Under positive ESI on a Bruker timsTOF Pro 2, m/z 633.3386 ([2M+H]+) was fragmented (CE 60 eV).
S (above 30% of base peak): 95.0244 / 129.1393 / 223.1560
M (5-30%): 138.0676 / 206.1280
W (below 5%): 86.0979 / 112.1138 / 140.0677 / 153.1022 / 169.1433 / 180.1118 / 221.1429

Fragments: 223.1560 C11H19N4O+; 206.1280 C11H16N3O+; 138.0676 C6H8N3O+; 129.1393 C7H17N2+; 95.0244 C4H3N2O+
Formula: C15H20N6O2
Groups: amide; piperazine; pyrazole
Smiles: CCCC1CN(C(=O)c2cn[nH]c2)CCN1C(=O)c1cn[nH]c1
